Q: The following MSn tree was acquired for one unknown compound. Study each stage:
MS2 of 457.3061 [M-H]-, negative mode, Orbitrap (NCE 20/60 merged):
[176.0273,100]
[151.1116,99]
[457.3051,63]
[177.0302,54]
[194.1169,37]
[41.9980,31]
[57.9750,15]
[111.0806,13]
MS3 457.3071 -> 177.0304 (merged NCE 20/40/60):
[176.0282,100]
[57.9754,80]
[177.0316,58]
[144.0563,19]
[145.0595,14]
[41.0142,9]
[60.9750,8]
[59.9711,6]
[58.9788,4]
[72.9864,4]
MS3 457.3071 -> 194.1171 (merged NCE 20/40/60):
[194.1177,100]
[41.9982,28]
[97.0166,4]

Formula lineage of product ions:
C27H41N2O4- -(C16H25NO2)-> C11H16NO2-
formula: C27H42N2O4
class: Prenol lipids / Monoterpenoids
smiles: CC12CCC(C(=O)NCCCCCNC(=O)C34CCC(C)(C(=O)C3)C4(C)C)(CC1=O)C2(C)C
